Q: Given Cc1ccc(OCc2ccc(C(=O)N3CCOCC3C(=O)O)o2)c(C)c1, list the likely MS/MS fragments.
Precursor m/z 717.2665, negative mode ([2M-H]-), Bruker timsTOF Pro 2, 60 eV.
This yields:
#mz	RelativeIntensity
80.0272	24
121.0655	999
124.0162	246
145.0652	34
159.0809	20
186.0687	53
201.0922	123
245.0823	503
314.1400	44
358.1284	21
Collision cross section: 257.2
